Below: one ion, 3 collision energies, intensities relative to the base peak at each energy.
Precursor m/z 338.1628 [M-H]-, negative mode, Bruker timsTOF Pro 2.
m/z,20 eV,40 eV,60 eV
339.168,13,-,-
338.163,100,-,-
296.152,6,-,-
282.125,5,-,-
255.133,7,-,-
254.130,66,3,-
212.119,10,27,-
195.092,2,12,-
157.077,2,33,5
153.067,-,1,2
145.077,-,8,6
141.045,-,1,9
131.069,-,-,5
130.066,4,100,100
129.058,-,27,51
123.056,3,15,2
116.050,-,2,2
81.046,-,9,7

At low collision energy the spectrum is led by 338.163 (C18H20N5O2-); at high energy, 130.066 (C9H8N-) takes over.
FRAGMENTS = 254.130 C15H16N3O-, 212.119 C13H14N3-, 195.092 C13H11N2-, 157.077 C10H9N2-, 130.066 C9H8N-, 129.058 C9H7N-, 123.056 C6H7N2O-
FORMULA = C18H21N5O2
SMILES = CC(=O)NC1(c2nc(C)no2)CCN(Cc2cccc3cc[nH]c23)C1
NAME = N-{1-[(1H-indol-7-yl)methyl]-3-(3-methyl-1,2,4-oxadiazol-5-yl)pyrrolidin-3-yl}acetamide
